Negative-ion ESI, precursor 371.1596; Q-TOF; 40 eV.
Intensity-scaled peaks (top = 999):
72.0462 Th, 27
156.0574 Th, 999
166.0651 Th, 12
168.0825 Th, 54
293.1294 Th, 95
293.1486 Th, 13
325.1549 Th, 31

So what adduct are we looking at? [M+HCOO]-
Candidate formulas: C17H24F2N2S (-4.4 ppm), C19H22N2O3 (-5.0 ppm), C13H28Cl2N4O (-8.0 ppm); 38 CHNOPSFCl formulas within 10 ppm
Identify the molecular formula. C19H22N2O3
Give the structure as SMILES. COc1ccc2ccccc2c1CCNC(=O)C1CCC(=O)N1C
